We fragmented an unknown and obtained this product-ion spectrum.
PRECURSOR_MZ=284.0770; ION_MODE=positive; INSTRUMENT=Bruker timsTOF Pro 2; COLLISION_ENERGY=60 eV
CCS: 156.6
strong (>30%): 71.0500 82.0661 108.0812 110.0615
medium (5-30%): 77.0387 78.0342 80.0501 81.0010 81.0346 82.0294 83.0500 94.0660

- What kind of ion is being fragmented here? [M+H]+
- Calc. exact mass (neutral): 283.0690
- Note: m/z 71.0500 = C4H7O+
- MolecularFormula: C10H15F2NO4S
- Present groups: amide
- SMILES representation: C1(OC(F)F)CN(C(=O)C2(S(C)(=O)=O)CCC2)C1
